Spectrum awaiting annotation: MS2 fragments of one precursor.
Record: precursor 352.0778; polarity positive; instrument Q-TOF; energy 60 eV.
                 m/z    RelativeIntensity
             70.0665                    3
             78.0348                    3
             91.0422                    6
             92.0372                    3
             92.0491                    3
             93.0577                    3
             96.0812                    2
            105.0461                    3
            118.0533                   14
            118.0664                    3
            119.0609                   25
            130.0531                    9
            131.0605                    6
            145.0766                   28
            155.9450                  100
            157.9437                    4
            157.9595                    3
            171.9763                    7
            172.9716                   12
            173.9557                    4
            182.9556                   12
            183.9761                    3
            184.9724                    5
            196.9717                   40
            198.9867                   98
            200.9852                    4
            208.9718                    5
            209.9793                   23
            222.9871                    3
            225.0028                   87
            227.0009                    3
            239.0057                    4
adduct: [M+H]+
formula: C14H18BrN5O
groups: tertiary amine; aniline nitrogen; pyridine; piperazine; aryl bromide
smiles: Cc1noc(C(C)N2CCN(c3ncccc3Br)CC2)n1
